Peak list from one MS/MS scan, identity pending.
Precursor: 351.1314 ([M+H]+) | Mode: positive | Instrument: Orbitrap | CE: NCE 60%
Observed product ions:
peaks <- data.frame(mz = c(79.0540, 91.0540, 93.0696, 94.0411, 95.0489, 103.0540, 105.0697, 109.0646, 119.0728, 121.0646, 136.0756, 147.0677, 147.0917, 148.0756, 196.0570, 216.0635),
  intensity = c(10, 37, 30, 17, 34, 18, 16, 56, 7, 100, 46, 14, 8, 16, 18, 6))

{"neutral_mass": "350.1242", "formula": "C18H17F3N2O2", "groups": "amide, methoxy, benzene ring, trifluoromethyl", "smiles": "COc1cccc(C=NN(C(=O)C(F)(F)F)c2ccc(C)cc2C)c1"}
